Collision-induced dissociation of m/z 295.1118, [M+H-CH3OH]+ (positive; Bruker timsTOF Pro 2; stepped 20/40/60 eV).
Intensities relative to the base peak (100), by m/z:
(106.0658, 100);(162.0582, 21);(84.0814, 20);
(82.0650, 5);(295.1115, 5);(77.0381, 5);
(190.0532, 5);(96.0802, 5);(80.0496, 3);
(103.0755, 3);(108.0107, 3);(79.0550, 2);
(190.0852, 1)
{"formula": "C15H22N2O4S", "smiles": "S(C)(=O)(=O)N1CCC(C(=O)Nc2ccc(COC)cc2)CC1", "name": "1-methanesulfonyl-N-[4-(methoxymethyl)phenyl]piperidine-4-carboxamide"}
